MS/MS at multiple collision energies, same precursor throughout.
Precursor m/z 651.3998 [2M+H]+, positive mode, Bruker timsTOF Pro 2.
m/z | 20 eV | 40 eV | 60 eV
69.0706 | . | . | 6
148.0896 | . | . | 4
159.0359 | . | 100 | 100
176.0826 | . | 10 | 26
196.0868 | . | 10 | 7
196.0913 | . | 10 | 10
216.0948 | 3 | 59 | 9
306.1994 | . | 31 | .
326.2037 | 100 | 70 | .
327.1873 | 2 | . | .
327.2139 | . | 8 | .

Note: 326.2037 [C17H26F2N3O+] is the top peak at low CE, replaced by 159.0359 [C6H5F2N2O+] once the energy is high.
- Exercise: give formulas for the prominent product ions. 326.2037 C17H26F2N3O+, 216.0948 C9H12F2N3O+, 159.0359 C6H5F2N2O+
- What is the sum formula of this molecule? C17H25F2N3O
- What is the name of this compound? N-cyclopropyl-5-(difluoromethyl)-N-(4-ethylcyclohexyl)-1-methyl-1H-pyrazole-4-carboxamide
- Inferred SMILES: CCC1CCC(N(C(=O)c2cnn(C)c2C(F)F)C2CC2)CC1
